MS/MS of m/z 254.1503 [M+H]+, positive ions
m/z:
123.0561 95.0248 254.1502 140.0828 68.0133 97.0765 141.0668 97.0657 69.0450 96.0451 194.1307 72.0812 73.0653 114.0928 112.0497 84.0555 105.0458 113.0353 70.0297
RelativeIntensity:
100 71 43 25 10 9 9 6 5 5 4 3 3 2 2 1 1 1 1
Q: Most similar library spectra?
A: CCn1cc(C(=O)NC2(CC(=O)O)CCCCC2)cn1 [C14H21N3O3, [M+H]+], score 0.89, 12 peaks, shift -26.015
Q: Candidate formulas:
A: C12H19N3O3 (+1.5 ppm), C9H20FN3O4 (-3.0 ppm), C10H24NO4P (-5.0 ppm), C10H16FN7 (-8.3 ppm), C12H22ClF2N (+8.5 ppm); 9 CHNOPSFCl formulas within 10 ppm
Q: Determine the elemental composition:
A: C12H19N3O3
Q: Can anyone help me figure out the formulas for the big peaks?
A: 140.0828 C6H10N3O+; 123.0561 C6H7N2O+; 97.0765 C5H9N2+; 97.0657 C6H9O+; 95.0248 C4H3N2O+
Q: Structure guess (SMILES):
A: CCn1cc(C(=O)NC(C)(CC)CC(=O)O)cn1
Q: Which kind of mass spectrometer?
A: Bruker timsTOF Pro 2
Q: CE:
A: 20/40/60 eV combined
Q: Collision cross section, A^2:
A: 163.6
